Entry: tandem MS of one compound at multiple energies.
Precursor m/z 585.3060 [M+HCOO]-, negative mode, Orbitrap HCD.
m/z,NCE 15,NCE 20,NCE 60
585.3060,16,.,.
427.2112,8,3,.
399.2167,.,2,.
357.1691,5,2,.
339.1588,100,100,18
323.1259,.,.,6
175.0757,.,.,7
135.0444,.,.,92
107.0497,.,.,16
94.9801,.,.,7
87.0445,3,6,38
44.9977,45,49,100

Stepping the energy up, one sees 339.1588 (C21H23O4-) lose its lead to 44.9977 (CHO2-).
Formula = C32H44O7
Class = Lipids and lipid-like molecules > Steroids and steroid derivatives > Pregnane steroids
Smiles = CC(C)C(=O)OCC(=O)C12OC(C3CCCCC3)OC1CC1C3CCC4=CC(=O)C=CC4(C)C3C(O)CC12C
Name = Ciclesonide
